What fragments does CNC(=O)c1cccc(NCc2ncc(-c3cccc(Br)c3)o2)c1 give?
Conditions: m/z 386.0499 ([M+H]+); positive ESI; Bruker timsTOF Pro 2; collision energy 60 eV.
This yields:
big peaks [> 30 %]: [180.966; 102.047]
mid-size peaks [5–30 %]: [182.948; 154.950 [C6H4Br+]; 236.979 [C10H8BrNO+]; 117.058 [C8H7N+]]
